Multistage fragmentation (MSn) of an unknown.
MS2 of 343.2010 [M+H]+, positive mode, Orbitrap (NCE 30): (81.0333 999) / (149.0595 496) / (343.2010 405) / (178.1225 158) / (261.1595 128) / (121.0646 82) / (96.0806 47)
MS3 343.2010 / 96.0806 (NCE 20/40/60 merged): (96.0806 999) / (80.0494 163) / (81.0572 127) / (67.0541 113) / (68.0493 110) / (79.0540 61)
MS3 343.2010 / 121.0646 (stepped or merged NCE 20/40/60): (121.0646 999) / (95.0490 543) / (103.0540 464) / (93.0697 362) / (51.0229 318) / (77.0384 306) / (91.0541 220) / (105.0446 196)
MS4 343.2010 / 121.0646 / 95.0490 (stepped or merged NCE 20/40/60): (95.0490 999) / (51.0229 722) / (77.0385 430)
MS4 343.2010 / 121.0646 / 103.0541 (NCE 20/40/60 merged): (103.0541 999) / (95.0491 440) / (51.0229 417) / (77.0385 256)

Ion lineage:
C20H27N2O3+, minus C14H17NO3 gives C6H10N+
C20H27N2O3+, minus C12H18N2O2 gives C8H9O+, minus C2H2 gives C6H7O+
C20H27N2O3+, minus C12H18N2O2 gives C8H9O+, minus H2O gives C8H7+
1. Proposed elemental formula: C20H26N2O3
2. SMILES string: CCOc1ccccc1C(=O)NCC1CCN(Cc2ccco2)CC1
